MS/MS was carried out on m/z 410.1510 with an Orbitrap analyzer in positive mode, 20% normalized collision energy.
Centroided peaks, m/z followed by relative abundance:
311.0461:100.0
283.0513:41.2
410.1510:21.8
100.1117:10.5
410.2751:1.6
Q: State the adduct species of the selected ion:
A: [M+H]+
Q: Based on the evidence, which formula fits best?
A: C20H22F3N3OS
Q: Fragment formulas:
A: 311.0461 C14H10F3N2OS+, 283.0513 C13H10F3N2S+, 100.1117 C6H14N+
Q: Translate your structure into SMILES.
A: CC1CCCN(C(=O)C(C)Sc2nc(-c3ccccc3)cc(C(F)(F)F)n2)C1
